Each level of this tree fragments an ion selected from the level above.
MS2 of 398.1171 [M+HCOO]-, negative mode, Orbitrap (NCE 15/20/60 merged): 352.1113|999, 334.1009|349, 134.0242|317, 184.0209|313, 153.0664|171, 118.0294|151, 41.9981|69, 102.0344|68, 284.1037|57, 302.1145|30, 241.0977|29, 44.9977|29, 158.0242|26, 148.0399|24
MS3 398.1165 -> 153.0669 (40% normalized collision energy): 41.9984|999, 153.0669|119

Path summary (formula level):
C17H18F2N3O6- -(C10H9F2NO4)-> C7H9N2O2-
{"formula": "C16H17F2N3O4", "smiles": "NC(=O)C1(NC(=O)CN2C(=O)C(F)(F)Oc3ccccc32)CCCC1"}
